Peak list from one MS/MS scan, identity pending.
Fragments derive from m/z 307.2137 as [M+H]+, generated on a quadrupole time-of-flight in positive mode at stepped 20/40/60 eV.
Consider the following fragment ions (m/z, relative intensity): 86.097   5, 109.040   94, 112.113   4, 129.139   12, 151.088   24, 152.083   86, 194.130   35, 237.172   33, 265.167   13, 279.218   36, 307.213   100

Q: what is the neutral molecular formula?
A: C16H26N4O2
Q: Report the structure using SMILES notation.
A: Cc1nn(C(C)C)cc1C(=O)N1CCNC(=O)C1CC(C)C
Q: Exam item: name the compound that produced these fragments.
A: 4-[3-methyl-1-(propan-2-yl)-1H-pyrazole-4-carbonyl]-3-(2-methylpropyl)piperazin-2-one
